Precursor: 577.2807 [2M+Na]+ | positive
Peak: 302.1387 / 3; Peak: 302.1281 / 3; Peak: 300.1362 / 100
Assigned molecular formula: C11H23N3O3S. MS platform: Bruker timsTOF Pro 2. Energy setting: 20 eV. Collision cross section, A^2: 224.5.
